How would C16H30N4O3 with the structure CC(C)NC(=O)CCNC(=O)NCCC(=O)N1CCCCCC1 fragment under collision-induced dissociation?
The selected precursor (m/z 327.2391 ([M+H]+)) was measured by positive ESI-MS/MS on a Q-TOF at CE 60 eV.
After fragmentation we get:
mz: 70.0287 72.0441 83.0853 98.0968 100.1125 114.0915 126.0916 154.1231
RelativeIntensity: 0.09 0.09 0.28 0.35 1.00 0.10 0.56 0.95
annotation: [C3H4NO+] [C3H6NO+] [C6H11+] [C6H12N+] [C6H14N+] [C6H12NO+] [C7H12NO+] [C9H16NO+]
CCS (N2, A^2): 185.4
